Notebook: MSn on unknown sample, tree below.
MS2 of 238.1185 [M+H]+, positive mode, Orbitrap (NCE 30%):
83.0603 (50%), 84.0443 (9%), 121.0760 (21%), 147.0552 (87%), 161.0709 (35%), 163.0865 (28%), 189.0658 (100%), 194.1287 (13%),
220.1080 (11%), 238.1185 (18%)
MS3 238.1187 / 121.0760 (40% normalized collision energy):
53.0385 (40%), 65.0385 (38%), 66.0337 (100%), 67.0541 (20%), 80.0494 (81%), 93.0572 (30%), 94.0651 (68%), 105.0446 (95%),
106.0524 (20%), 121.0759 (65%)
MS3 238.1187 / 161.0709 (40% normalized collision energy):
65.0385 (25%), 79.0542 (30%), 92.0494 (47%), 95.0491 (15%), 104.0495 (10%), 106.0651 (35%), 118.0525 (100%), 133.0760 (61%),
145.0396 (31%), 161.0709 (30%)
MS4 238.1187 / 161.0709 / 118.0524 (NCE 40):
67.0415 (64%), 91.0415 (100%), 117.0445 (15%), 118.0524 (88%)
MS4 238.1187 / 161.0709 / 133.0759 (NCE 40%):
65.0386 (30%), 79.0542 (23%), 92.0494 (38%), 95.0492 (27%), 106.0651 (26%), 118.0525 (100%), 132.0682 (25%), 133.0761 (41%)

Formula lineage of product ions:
C11H16N3O3+, minus C4H7NO3 gives C7H9N2+
C11H16N3O3+, minus C2H7NO2 gives C9H9N2O+, minus C2H3O gives C7H6N2+
C11H16N3O3+, minus C2H7NO2 gives C9H9N2O+, minus CO gives C8H9N2+
- Which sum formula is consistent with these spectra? C11H15N3O3
- SMILES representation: N1(C)C(=O)CCC(C(=O)O)C1c1ccnn1C
